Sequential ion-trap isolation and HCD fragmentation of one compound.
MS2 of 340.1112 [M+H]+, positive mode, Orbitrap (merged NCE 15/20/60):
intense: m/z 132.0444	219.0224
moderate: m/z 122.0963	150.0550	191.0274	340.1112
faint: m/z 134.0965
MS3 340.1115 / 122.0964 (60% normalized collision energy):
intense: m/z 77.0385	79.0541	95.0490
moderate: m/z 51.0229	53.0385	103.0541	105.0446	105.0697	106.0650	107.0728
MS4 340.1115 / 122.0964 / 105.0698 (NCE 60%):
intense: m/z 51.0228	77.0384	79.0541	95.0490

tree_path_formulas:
C18H18N3O2S+, minus C10H6N2O2S gives C8H12N+, minus H3N gives C8H9+
- Molecular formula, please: C18H17N3O2S
- What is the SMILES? Cc1cccc(C)c1NC(=O)CSc1nc(=O)c2ccccc2[nH]1
